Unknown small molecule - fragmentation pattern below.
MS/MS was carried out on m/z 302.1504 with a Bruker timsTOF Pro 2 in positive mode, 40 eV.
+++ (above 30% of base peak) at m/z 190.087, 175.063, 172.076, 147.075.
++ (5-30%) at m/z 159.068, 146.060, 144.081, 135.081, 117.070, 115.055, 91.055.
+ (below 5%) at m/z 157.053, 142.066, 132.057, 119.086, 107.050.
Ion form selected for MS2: [M+H]+. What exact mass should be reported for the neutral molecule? 301.1426. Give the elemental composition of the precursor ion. C16H20N3O3+. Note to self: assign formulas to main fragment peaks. 190.087 C11H12NO2+; 175.063 C10H9NO2+; 172.076 C11H10NO+. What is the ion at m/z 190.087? C11H12NO2+. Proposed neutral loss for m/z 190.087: C5H8N2O. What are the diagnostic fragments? 91.055 = benzyl/tropylium. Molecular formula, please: C16H19N3O3. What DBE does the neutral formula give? 9. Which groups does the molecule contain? methoxy; urea; benzene ring. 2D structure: COc1cccc2c1CCN(C(=O)Nc1c(C)noc1C)C2.
